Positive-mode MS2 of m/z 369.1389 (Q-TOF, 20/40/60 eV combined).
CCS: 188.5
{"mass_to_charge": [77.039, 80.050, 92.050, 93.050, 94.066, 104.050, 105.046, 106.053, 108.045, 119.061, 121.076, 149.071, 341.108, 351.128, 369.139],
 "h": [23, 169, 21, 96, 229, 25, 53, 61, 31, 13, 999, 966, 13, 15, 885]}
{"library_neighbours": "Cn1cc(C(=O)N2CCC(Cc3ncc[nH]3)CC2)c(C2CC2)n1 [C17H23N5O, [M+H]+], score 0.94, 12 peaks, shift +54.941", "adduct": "[M+H]+", "formula": "C19H20N4O2S", "groups": "amide; benzene ring; pyrazole; thiazole", "name": "3-cyclopropyl-N-[4-(2-ethoxyphenyl)-1,3-thiazol-2-yl]-1-methyl-1H-pyrazole-4-carboxamide", "smiles": "c1cccc(-c2csc(NC(=O)c3cn(C)nc3C3CC3)n2)c1OCC"}
